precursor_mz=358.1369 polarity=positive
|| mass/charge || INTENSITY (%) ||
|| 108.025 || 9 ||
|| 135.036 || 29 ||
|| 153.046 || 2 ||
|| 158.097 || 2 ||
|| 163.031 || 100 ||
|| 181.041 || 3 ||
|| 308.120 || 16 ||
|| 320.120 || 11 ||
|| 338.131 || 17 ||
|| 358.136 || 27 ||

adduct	[M+H]+
candidate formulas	C19H17F2N3O2 (+2.1 ppm), C11H21F6N3OS (-3.7 ppm), C15H26Cl2FNO3 (+6.3 ppm); 77 CHNOPSFCl formulas within 10 ppm
formula	C19H17F2N3O2
neutral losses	FH (hydrogen fluoride) to 338.131
smiles	O=C(c1cc(F)cc2[nH]cnc12)N1CC(c2ccccc2)C(F)(CO)C1
instrument	Bruker timsTOF Pro 2
collision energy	stepped 20/40/60 eV
ccs	182.6
